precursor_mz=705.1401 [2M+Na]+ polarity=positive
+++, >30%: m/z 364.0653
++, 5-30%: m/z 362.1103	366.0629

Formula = C15H19NO4S2
Precursor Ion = C30H38N2NaO8S4+
Fragments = 364.0653 C15H19NNaO4S2+
Instrument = Bruker timsTOF Pro 2
Collision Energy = 20/40/60 eV combined
Ccs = 250.2
